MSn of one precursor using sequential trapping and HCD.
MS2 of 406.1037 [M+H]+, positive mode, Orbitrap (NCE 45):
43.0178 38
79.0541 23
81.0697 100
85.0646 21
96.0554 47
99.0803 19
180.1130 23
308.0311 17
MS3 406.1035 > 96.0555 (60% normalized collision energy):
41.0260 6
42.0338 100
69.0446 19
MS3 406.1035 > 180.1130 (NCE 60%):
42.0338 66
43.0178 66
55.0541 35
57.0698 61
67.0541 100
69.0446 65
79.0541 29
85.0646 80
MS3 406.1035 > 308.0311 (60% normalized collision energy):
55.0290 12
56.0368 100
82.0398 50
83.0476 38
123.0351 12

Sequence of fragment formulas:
C16H19F3N3O4S+ -(C12H13F3O4S)-> C4H6N3+
C16H19F3N3O4S+ -(C7H5F3O3S)-> C9H14N3O+
C16H19F3N3O4S+ -(C6H10O)-> C10H9F3N3O3S+
- Formula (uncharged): C16H18F3N3O4S
- Proposed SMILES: O=S(=O)(Nc1cnn(CC2CCCCO2)c1)c1ccc(OC(F)(F)F)cc1
